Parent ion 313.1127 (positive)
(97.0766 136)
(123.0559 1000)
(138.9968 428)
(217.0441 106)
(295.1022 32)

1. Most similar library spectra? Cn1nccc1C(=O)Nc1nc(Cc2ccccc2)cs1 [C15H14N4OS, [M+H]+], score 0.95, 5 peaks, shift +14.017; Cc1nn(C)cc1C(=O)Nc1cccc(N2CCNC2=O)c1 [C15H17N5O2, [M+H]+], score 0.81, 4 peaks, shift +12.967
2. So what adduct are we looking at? [M+H]+
3. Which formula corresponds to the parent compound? C16H16N4OS
4. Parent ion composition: C16H17N4OS+
5. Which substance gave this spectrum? N-(4-benzyl-1,3-thiazol-2-yl)-1,3-dimethyl-1H-pyrazole-5-carboxamide
6. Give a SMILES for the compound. Cc1cc(C(=O)Nc2nc(Cc3ccccc3)cs2)n(C)n1
7. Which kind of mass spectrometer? Bruker timsTOF Pro 2
8. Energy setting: 40 eV
9. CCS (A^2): 176.6
